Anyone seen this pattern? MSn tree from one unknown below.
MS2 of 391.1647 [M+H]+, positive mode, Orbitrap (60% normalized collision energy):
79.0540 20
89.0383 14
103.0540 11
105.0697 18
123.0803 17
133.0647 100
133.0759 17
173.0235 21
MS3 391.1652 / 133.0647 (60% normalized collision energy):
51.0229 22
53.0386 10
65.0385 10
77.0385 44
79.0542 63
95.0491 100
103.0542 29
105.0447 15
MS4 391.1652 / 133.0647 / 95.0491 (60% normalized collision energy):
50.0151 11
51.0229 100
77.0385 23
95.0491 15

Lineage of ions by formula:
C23H23N2O4+, minus C14H14N2O3 gives C9H9O+, minus C3H2 gives C6H7O+
Question: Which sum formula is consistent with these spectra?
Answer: C23H22N2O4
Question: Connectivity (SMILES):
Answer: CCc1ccc(C(=O)N2CCN(C(=O)c3coc(=O)c4ccccc34)CC2)cc1
